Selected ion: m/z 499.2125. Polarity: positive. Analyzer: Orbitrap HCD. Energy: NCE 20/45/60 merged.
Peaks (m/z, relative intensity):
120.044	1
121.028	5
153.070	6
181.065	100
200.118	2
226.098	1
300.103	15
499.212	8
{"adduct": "[M+H]+", "formula": "C32H26N4O2", "name": "Conivaptan", "smiles": "Cc1nc2c([nH]1)CCN(C(=O)c1ccc(NC(=O)c3ccccc3-c3ccccc3)cc1)c1ccccc1-2"}
